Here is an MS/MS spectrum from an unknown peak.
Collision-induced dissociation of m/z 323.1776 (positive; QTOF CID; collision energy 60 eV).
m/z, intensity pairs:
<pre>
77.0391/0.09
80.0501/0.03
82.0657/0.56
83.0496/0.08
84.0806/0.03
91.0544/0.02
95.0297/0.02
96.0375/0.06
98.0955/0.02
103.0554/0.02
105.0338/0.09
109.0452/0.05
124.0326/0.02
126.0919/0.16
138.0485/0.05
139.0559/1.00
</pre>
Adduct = [M+H]+
Formula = C17H23FN2O3
Smiles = C1CN(C(=O)CCc2ccc(OC)c(F)c2)CCC1CC(N)=O
